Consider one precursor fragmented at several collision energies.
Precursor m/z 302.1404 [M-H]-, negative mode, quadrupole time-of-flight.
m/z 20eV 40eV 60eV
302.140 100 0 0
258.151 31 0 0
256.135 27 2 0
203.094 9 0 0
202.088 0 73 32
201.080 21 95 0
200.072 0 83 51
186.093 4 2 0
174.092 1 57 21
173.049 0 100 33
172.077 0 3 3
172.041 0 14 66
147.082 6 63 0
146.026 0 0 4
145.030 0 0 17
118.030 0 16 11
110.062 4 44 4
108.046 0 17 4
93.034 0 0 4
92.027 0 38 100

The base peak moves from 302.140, C17H20NO4-, at the lowest energy to 92.027, C6H4O-, at the highest.
Fragmentation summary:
258.151 C16H20NO2-; 256.135 C16H18NO2-; 202.088 C12H12NO2-; 201.080 C12H11NO2-; 200.072 C12H10NO2-; 174.092 C11H12NO-; 173.049 C10H7NO2-; 172.041 C10H6NO2-
Neutral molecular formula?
C17H21NO4
Record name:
1-[4-(cyclopropylmethoxy)benzoyl]piperidine-2-carboxylic acid
Give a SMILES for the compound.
C1CC1COc1ccc(C(=O)N2CCCCC2C(=O)O)cc1
